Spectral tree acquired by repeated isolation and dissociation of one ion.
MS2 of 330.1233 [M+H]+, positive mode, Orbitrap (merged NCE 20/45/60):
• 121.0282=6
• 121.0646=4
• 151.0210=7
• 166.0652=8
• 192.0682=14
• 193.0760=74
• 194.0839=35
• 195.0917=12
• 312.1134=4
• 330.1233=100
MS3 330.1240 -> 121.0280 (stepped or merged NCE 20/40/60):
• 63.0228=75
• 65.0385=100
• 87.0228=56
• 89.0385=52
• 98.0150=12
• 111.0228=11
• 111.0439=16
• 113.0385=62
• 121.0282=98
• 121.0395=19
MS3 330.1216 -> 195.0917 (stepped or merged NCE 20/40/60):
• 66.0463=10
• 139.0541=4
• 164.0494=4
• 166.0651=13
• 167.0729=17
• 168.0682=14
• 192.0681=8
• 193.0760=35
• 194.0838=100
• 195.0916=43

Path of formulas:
C20H16N3O2+ -(C13H11N3)-> C7H5O2+
C20H16N3O2+ -(C7H5NO2)-> C13H11N2+
Question: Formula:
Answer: C20H15N3O2
Question: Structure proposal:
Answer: O=C(NNc1c2ccccc2nc2ccccc12)c1ccc(O)cc1
